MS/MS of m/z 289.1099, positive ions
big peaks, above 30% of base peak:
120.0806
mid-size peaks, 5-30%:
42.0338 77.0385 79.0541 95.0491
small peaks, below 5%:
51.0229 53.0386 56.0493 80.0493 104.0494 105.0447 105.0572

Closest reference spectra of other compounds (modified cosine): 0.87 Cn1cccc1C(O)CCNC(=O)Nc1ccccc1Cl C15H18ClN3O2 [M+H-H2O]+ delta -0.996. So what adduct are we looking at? [M+H-H2O]+. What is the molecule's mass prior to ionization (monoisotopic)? 306.1135. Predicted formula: C16H19ClN2O2. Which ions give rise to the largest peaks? 120.0806 C8H10N+, 77.0385 C6H5+, 42.0338 C2H4N+. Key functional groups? amide; alcohol; benzene ring; aryl chloride. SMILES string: Cn1cccc1C(O)CCNC(=O)Cc1ccccc1Cl. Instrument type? Orbitrap ID-X, MSn scans merged into one pseudo-MS2. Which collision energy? stepped or merged NCE 15/20/40/60.
